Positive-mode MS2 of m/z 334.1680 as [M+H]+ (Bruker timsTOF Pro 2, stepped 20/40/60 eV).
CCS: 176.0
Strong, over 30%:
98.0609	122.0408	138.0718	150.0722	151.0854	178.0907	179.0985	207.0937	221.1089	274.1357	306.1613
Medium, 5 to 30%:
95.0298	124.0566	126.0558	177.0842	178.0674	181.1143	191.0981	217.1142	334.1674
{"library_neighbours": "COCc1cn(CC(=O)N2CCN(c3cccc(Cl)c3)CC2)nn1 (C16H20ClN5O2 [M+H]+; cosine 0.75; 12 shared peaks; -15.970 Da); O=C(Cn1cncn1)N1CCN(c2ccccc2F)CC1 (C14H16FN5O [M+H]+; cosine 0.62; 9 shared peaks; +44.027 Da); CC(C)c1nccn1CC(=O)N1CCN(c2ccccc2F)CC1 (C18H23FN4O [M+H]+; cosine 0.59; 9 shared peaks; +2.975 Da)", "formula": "C16H20FN5O2", "precursor_ion": "C16H21FN5O2+", "name": "1-[4-(4-fluorophenyl)piperazin-1-yl]-2-[4-(methoxymethyl)-1H-1,2,3-triazol-1-yl]ethan-1-one", "smiles": "COCc1cn(CC(=O)N2CCN(c3ccc(F)cc3)CC2)nn1"}
